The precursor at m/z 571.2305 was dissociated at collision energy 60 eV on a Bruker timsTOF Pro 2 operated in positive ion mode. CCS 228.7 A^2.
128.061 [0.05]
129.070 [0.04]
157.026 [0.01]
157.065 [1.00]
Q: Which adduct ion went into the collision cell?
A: [2M+H]+
Q: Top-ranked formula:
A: C15H15N3O3
Q: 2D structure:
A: O=C1NCC(C(=O)NC(c2ccccc2)c2ccco2)N1
